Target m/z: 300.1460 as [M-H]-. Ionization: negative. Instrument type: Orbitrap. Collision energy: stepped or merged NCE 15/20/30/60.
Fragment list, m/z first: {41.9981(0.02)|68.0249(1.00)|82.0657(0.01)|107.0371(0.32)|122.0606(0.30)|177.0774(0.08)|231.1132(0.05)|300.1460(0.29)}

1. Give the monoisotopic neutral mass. 301.1539
2. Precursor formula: C15H18N5O2-
3. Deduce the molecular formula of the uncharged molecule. C15H19N5O2
4. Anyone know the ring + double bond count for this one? 9
5. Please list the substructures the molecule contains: methoxy, urea, benzene ring, pyrrolidine
6. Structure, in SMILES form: COc1cccc(NC(=O)N2CCCC2Cn2cncn2)c1
